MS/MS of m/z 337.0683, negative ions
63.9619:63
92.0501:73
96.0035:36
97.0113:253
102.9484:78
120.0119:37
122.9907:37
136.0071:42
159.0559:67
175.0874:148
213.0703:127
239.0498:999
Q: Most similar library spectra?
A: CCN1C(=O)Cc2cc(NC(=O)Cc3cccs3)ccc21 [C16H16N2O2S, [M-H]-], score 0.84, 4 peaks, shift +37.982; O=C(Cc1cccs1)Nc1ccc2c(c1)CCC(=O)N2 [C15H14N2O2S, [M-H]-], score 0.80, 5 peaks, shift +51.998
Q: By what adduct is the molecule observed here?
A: [M-H]-
Q: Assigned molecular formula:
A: C15H18N2O3S2
Q: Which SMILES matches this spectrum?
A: CC(C)NS(=O)(=O)c1ccc(NC(=O)Cc2cccs2)cc1
Q: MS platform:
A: Orbitrap ID-X
Q: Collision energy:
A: NCE 45
